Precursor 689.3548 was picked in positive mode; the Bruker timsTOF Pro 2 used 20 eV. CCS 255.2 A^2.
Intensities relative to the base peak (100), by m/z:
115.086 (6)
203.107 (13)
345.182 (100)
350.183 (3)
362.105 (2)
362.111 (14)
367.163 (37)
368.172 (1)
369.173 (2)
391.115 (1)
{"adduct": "[2M+H]+", "formula": "C19H24N2O4", "groups": "amide; lactam; benzene ring", "smiles": "O1COc2cc(C3(C(=O)N4CCNC(=O)CC4)CCCCC3)ccc21", "name": "1-[1-(1,3-dioxaindan-5-yl)cyclohexanecarbonyl]-1,4-diazepan-5-one"}
